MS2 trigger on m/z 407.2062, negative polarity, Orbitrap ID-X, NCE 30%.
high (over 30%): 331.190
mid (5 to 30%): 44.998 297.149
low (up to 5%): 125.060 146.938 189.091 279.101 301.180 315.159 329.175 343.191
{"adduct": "[M+HCOO]-", "neutral_mass": "362.2093", "formula": "C21H30O5", "rdbe": "7", "class": "Steroids and steroid derivatives / Hydroxysteroids", "name": "hydrocortisone", "smiles": "CC12CCC(=O)C=C1CCC1C2C(O)CC2(C)C1CCC2(O)C(=O)CO"}
